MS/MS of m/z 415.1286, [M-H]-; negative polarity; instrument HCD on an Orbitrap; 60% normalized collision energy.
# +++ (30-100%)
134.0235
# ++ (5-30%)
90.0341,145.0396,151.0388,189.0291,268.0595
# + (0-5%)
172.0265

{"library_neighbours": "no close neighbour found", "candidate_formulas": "C20H24F3O4P (-1.3 ppm), C17H25N2O8P (+2.5 ppm), C24H20N2O5 (-3.2 ppm), C23H26FO2PS (-3.9 ppm), C15H22F2N8S2 (-4.4 ppm); 100 CHNOPSFCl formulas within 5 ppm", "formula": "C24H20N2O5", "fragments": "189.0291 C9H5N2O3-; 151.0388 C8H7O3-; 145.0396 C8H5N2O-", "smiles": "c1(OCc2ccccc2)ccc(-c2[nH]ncc2Oc2ccc(C(=O)OC)cc2)c(O)c1", "name": "methyl 4-({3-[4-(benzyloxy)-2-hydroxyphenyl]-1H-pyrazol-4-yl}oxy)benzoate"}
